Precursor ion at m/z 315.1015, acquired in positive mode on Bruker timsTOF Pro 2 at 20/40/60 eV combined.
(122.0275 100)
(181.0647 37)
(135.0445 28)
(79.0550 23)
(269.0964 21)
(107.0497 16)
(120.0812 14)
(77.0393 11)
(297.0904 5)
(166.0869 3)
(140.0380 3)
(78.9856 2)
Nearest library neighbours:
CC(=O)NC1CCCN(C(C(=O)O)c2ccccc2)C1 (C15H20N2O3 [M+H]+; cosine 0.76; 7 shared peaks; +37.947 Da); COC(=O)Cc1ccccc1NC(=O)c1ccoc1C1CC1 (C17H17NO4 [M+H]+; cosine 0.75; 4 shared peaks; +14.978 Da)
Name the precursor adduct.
[M+H]+
Formula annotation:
C13H18N2O5S
Are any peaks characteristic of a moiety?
77.0393 = phenyl
How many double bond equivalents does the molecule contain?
6
Identify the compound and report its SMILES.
CN(C(=O)CN(C)S(C)(=O)=O)C(C(=O)O)c1ccccc1
